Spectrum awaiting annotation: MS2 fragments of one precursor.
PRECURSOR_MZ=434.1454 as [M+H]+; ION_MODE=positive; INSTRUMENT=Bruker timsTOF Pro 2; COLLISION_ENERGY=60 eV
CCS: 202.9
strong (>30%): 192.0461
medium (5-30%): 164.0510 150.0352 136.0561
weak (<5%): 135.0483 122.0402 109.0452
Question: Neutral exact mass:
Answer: 433.1369
Question: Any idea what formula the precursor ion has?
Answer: C22H23ClF2N3O2+
Question: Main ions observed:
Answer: 192.0461 C10H7FNO2+, 164.0510 C9H7FNO+, 136.0561 C8H7FN+
Question: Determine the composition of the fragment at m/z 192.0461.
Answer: C10H7FNO2+
Question: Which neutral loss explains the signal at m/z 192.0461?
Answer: C12H16ClFN2
Question: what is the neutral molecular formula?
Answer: C22H22ClF2N3O2
Question: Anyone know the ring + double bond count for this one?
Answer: 12
Question: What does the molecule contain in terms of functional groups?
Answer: amide; lactam; tertiary amine; benzene ring; pyrrolidine; aryl fluoride; aryl chloride
Question: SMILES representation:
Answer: O=C1CCc2cc(C(=O)NCC(c3c(F)cccc3Cl)N3CCCC3)c(F)cc2N1
